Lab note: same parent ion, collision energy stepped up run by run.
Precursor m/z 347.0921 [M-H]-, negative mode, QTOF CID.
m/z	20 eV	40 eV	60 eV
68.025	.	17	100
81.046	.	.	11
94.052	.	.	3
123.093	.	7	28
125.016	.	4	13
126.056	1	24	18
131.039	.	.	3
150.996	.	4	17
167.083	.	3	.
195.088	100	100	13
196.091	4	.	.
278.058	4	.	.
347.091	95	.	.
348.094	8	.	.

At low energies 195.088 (C8H11N4O2-) dominates the spectrum; 68.025 (C2H2N3-) does so at high energies.
- What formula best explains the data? C16H17ClN4O3
- Propose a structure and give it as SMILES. O=C(Cc1ccc(Cl)cc1)NC1CC(C(=O)O)CC1n1ccnn1
